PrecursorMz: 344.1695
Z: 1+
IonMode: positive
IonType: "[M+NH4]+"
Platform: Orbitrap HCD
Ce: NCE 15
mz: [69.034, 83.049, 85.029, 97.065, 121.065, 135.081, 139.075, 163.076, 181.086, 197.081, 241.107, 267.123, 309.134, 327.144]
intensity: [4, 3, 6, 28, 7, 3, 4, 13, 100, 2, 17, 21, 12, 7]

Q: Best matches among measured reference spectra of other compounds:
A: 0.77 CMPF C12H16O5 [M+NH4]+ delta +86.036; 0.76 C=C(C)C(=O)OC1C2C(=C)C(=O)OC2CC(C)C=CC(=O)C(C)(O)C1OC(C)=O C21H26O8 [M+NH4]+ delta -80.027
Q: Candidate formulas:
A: C17H21ClF2N2 (-1.4 ppm), C13H14N10O (+1.4 ppm), C16H22O7 (-2.7 ppm), C12H19ClN8O (-4.2 ppm), C14H21F3O5 (+4.8 ppm); 27 CHNOPSFCl formulas within 5 ppm
Q: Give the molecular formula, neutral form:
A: C16H22O7
Q: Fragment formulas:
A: 267.123 C14H19O5+, 241.107 C12H17O5+, 181.086 C10H13O3+
Q: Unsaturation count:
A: 6
Q: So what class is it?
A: Tricarboxylic acids and derivatives
Q: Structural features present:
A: ester; lactone; alcohol
Q: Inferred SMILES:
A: CC=CC(=O)OC1C=CC(O)C(OC(C)=O)CCC(=O)OC1C
